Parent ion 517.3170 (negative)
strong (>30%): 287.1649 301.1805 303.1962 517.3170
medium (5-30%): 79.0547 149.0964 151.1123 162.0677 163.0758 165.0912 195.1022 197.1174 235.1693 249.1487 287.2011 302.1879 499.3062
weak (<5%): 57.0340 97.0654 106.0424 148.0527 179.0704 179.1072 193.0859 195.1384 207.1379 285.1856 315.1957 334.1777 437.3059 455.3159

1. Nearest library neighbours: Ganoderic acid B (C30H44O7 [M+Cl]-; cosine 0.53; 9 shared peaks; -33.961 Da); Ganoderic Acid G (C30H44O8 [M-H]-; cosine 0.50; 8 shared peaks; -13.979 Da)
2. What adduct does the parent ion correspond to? [M-H]-
3. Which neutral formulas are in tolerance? C30H46O7 (-0.1 ppm), C24H42N10OS (-4.1 ppm), C17H44FN10O5P (+4.8 ppm), C26H47F5O2S (+5.0 ppm); 69 CHNOPSFCl formulas within 5 ppm
4. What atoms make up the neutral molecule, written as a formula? C30H46O7
5. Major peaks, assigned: 499.3062 C30H43O6-; 303.1962 C19H27O3-; 301.1805 C19H25O3-; 287.1649 C18H23O3-; 195.1022 C11H15O3-
6. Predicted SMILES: CC(CC(=O)CC(C)C1CC(O)C2(C)C3=C(C(=O)CC12C)C1(C)CCC(O)C(C)(C)C1CC3O)C(=O)O
7. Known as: Ganoderic Acid C2
8. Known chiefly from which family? Ganodermataceae
9. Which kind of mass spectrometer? Orbitrap ID-X, MSn scans merged into one pseudo-MS2
10. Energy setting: stepped or merged NCE 20/40/45/60
